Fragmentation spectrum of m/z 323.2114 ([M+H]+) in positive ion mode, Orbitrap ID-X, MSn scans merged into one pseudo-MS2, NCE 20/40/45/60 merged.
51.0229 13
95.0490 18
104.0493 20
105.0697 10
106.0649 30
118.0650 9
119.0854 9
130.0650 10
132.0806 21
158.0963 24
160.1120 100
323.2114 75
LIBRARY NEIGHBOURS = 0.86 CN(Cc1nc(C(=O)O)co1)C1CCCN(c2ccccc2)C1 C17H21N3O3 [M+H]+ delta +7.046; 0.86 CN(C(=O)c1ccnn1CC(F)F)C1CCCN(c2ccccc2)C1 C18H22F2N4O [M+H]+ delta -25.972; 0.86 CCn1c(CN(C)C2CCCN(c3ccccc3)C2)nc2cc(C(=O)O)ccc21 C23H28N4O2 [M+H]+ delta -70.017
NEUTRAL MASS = 322.2045
CANDIDATE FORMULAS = C13H30N4O3S (+0.8 ppm), C21H26N2O (-1.2 ppm), C13H28ClFN6 (-2.1 ppm), C16H26F4N2 (+2.8 ppm), C14H23FN8 (+3.6 ppm); 7 CHNOPSFCl formulas within 5 ppm
FORMULA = C21H26N2O
PRECURSOR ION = C21H27N2O+
FRAGMENTS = 160.1120 C11H14N+, 158.0963 C11H12N+, 106.0649 C7H8N+
SMILES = c1cccc(N2CCCC2CNC(=O)CCc2ccccc2C)c1
